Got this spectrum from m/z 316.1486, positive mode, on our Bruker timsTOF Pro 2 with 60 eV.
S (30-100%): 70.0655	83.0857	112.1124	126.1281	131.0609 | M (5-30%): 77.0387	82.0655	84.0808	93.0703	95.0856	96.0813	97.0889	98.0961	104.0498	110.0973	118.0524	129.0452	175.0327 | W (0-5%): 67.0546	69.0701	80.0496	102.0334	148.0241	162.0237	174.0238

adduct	[M+H]+
fragments	131.0609 C8H7N2+, 112.1124 C7H14N+, 70.0655 C4H8N+
diagnostic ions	77.0387 = phenyl
formula	C17H21N3OS
rdbe	9
groups	amide, thioether, benzene ring, piperidine, pyrimidine
smiles	CC1CC(C)CN(C(=O)CSc2ncnc3ccccc23)C1
name	1-(3,5-dimethylpiperidin-1-yl)-2-(quinazolin-4-ylsulfanyl)ethan-1-one
